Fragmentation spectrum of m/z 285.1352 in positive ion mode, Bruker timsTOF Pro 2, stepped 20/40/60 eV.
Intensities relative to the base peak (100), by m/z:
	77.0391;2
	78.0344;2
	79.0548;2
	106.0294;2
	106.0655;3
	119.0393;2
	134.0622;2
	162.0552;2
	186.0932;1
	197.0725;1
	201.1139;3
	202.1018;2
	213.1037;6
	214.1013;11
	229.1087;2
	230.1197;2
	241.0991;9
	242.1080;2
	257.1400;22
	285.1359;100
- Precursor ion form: [M+H]+
- Peak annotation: 257.1400 C14H17N4O+
- Which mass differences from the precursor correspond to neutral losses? CO (carbon monoxide) to 257.1400
- Assigned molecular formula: C15H16N4O2
- What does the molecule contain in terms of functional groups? lactam, aniline nitrogen, benzene ring, pyrimidine
- Top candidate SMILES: CCc1cc(Nc2ccc3c(c2)NC(=O)C(C)O3)ncn1
